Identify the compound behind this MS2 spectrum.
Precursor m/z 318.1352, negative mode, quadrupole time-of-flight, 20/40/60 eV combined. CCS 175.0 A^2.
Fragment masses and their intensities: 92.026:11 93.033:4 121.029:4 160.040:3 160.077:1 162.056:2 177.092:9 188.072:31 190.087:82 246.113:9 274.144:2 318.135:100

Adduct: [M-H]-
Neutral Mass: 319.1420
Precursor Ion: C17H20NO5-
Fragments: 246.113 C14H16NO3-, 190.087 C11H12NO2-, 188.072 C11H10NO2-, 177.092 C11H13O2-, 121.029 C7H5O2-, 93.033 C6H5O-, 92.026 C6H4O-
Formula: C17H21NO5
Rdbe: 8
Groups: carboxylic acid; amide; benzene ring; pyrrolidine
Name: 1-{3-[(oxolan-2-yl)methoxy]benzoyl}pyrrolidine-2-carboxylic acid
Smiles: O=C(O)C1CCCN1C(=O)c1cccc(OCC2CCCO2)c1
